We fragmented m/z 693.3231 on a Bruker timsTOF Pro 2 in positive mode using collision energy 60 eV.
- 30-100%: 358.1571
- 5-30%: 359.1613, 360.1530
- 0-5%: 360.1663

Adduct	[2M+Na]+
Formula	C17H25N3O2S
